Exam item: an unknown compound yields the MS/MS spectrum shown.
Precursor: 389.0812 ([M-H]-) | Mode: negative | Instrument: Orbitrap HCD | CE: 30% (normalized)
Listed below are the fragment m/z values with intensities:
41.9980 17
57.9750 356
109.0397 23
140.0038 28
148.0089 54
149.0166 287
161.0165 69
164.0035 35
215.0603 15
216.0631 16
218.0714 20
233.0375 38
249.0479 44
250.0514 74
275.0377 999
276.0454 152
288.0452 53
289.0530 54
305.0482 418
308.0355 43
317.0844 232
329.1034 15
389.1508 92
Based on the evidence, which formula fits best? C19H14N6O2S. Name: ethyl 5-(1H-benzimidazol-2-ylsulfanyl)[1,2,3]triazolo[1,5-a]quinazoline-3-carboxylate. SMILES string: c12nc(Sc3nc4ccccc4[nH]3)c3ccccc3n1nnc2C(=O)OCC.
